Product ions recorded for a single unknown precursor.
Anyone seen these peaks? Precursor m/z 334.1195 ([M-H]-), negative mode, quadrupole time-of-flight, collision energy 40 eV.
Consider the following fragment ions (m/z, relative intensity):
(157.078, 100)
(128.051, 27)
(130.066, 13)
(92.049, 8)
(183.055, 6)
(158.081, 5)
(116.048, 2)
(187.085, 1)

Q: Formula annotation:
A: C19H17N3O3
Q: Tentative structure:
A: c1(CNC(=O)Cc2cnn(-c3ccccc3)c2)cccc(C(=O)O)c1
